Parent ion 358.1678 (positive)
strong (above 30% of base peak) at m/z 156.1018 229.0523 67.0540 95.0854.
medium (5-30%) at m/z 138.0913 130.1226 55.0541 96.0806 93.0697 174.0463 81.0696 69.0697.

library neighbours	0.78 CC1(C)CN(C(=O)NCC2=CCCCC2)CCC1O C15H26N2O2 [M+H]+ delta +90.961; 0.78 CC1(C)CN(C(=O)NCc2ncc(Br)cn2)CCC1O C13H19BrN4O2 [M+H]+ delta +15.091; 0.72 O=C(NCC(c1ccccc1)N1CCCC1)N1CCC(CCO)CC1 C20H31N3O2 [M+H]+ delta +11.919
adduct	[M+H]+
formula	C18H20FN5O2
smiles	N#Cc1c(F)cccc1-n1ccc(NC(=O)N2CCC(CCO)CC2)n1
instrument	Orbitrap ID-X, MSn scans merged into one pseudo-MS2
collision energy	stepped or merged NCE 20/30/40/60
